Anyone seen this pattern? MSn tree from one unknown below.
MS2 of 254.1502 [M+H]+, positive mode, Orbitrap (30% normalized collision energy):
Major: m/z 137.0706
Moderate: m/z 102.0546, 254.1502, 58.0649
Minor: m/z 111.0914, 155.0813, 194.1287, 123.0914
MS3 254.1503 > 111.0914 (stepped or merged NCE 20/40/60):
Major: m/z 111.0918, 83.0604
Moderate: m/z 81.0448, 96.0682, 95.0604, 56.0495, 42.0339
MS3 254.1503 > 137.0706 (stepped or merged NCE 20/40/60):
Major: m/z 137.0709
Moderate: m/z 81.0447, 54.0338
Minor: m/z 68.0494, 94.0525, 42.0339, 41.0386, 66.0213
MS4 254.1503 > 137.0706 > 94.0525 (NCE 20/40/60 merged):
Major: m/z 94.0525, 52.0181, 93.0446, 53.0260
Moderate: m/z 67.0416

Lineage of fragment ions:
C12H20N3O3+ -(C6H9NO3)-> C6H11N2+
C12H20N3O3+ -(C5H11NO2)-> C7H9N2O+ -(C2H3O)-> C5H6N2+
{"formula": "C12H19N3O3", "smiles": "CCc1cc(C(=O)N(CC)CCC(=O)O)n(C)n1"}
